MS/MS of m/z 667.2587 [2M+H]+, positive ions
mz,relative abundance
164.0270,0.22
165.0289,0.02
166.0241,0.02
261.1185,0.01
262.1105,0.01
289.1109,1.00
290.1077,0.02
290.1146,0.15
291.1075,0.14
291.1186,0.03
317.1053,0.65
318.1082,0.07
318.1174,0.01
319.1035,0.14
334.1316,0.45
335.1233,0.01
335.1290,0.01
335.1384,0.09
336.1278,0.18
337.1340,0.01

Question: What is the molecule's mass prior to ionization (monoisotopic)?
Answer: 333.1244
Question: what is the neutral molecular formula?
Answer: C17H20ClN3O2
Question: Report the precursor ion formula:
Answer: C34H41Cl2N6O4+
Question: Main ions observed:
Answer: 334.1316 C17H21ClN3O2+; 317.1053 C17H18ClN2O2+; 289.1109 C16H18ClN2O+
Question: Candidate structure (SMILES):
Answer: C1CCCCC1(NC(=O)Cn1ccc2ccc(Cl)cc21)C(N)=O
Question: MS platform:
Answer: Bruker timsTOF Pro 2
Question: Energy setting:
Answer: 20/40/60 eV combined
Question: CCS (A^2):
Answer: 247.2
